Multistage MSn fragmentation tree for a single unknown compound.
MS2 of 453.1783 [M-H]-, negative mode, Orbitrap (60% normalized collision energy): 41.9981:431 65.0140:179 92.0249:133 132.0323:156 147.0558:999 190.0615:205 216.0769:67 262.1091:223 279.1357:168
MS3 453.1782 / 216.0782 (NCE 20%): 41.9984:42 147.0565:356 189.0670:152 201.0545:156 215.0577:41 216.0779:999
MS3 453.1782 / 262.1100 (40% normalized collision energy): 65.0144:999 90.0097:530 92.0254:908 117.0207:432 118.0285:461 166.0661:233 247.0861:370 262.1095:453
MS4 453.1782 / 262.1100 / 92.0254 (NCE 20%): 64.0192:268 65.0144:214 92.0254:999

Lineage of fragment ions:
C24H21N8O2-, minus C13H11N5 gives C11H10N3O2-
C24H21N8O2-, minus C9H9N3O2 gives C15H12N5-
{"formula": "C24H22N8O2", "smiles": "n1cc2c(N3CC(CCNC(=O)c4ccc5[nH]c(=O)n(C)c5c4)c4ccccc43)ncnc2[nH]1"}
